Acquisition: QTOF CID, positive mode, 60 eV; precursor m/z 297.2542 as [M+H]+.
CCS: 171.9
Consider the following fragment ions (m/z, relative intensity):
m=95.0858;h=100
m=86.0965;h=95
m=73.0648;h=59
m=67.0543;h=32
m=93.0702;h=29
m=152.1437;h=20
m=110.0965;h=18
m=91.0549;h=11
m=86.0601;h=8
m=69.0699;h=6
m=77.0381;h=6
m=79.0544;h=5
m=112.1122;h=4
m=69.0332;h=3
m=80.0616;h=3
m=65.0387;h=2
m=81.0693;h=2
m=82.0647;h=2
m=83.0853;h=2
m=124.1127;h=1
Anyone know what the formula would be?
C17H32N2O2
Hydrogen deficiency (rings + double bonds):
3
Moieties:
amide; methoxy; tertiary amine; piperidine
Elucidated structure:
COC(C)(C)C(=O)NCC1(N2CCCCC2)CCCCC1
